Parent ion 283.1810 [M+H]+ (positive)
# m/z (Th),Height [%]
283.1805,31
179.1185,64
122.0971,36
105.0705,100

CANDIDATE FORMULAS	C18H22N2O (+1.8 ppm), C10H26N4O3S (+4.1 ppm), C12H24F2N2O3 (-6.3 ppm), C13H28FO3P (-8.1 ppm), C14H28ClFO2 (-8.7 ppm); 14 CHNOPSFCl formulas within 10 ppm
FORMULA	C18H22N2O
FRAGMENTS	179.1185 C10H15N2O+; 122.0971 C8H12N+; 105.0705 C8H9+
GROUPS	urea; benzene ring
SMILES	CC(c1ccccc1)N(C)C(=O)NCCc1ccccc1
INSTRUMENT	Bruker timsTOF Pro 2
COLLISION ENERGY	20 eV
CCS	163.7
